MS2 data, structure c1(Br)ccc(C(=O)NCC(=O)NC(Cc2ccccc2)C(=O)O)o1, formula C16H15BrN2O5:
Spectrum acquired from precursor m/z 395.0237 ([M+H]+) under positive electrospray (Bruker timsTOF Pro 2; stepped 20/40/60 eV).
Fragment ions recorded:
103.055 13.7 = C8H7+
120.078 22.1
120.082 100.0 = C8H10N+
166.089 46.7 = C9H12NO2+
166.093 8.8
172.925 77.3 = C5H2BrO2+
201.946 11.8
203.951 6.7
229.945 5.8 = C7H5BrNO3+
